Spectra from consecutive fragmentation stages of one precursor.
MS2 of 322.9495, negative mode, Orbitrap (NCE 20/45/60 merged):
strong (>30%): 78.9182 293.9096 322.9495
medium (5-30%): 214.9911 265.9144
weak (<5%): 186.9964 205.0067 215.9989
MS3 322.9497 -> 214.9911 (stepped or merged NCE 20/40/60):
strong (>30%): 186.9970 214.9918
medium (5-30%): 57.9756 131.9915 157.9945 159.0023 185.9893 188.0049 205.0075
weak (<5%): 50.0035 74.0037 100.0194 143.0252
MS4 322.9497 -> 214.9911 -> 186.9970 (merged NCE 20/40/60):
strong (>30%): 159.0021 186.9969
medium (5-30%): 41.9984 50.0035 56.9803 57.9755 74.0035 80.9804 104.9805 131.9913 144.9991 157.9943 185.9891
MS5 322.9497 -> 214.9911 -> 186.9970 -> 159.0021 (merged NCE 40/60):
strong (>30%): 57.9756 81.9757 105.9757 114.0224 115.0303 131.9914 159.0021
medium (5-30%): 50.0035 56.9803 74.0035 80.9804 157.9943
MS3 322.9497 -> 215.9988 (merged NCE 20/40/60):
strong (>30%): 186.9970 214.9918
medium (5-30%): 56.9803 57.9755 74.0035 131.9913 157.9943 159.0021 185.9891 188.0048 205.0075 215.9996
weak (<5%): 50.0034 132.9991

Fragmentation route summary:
C12H8BrN2O2S- -(C2H5Br)-> C10H3N2O2S- -(CO)-> C9H3N2OS- -(CO)-> C8H3N2S-
C12H8BrN2O2S- -(C2H4Br)-> C10H4N2O2S-
adduct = [M-H]-
formula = C12H9BrN2O2S
smiles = CCOc1c(Br)ccc2c1sc1nc[nH]c(=O)c12
name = 7-bromo-8-ethoxy[1]benzothieno[2,3-d]pyrimidin-4(3H)-one
